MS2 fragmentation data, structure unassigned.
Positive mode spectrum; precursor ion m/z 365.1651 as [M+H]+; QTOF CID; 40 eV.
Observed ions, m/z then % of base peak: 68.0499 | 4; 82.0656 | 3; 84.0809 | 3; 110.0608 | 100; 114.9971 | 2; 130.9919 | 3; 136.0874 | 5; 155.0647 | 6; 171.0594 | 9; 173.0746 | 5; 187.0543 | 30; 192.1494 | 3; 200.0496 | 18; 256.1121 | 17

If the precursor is [M+H]+, then M = 365.1651 - 1.0073 = 364.1578 Da.
We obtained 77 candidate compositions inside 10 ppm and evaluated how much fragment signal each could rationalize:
C14H25FN4O4S -0.6 ppm, 100%
C17H24N4O3S +2.5 ppm, 100%
C12H25ClN8OS +4.9 ppm, 100%
Parsimony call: C17H24N4O3S (+2.5 ppm, RDBE 8) beats C14H25FN4O4S, which covers the fragments equally but needs more heteroatom kinds.
Product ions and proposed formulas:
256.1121 C11H18N3O2S+, loss of C6H7NO
171.0594 C7H11N2OS+, loss of C10H14N2O2
130.9919 C3H3N2O2S+, loss of C14H22N2O
110.0608 C6H8NO+, loss of C11H17N3O2S
68.0499 C4H6N+, loss of C13H19N3O3S
These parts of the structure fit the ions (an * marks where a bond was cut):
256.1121 *C1CCN(S(=O)(=O)c2cn(CC(C)C)cn2)C1
130.9919 *n1cnc(S(*)(=O)=O)c1
110.0608 *Oc1ccc(C)nc1
68.0499 *C1CCN(*)C1
Our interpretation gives 2-methyl-5-[(1-{[1-(2-methylpropyl)-1H-imidazol-4-yl]sulfonyl}pyrrolidin-3-yl)oxy]pyridine (C17H24N4O3S): Cc1ccc(OC2CCN(S(=O)(=O)c3cn(CC(C)C)cn3)C2)cn1
The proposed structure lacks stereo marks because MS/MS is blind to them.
